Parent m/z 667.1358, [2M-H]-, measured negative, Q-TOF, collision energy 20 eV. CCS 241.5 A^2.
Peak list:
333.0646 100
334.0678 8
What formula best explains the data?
C16H15ClN2O4
Calculated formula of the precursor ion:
C32H29Cl2N4O8-
Can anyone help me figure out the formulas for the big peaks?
333.0646 C16H14ClN2O4-
